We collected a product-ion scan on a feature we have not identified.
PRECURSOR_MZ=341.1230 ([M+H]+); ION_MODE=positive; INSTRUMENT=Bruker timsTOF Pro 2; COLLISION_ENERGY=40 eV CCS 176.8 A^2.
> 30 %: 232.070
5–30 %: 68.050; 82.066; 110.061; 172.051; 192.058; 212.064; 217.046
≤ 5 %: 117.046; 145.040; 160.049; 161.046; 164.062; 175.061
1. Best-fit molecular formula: C15H15F3N4O2
2. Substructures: pyridine; pyrazole; trifluoromethyl
3. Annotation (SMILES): Cc1cc(C(F)(F)F)c2c(=O)n(Cc3c(C)noc3C)n(C)c2n1
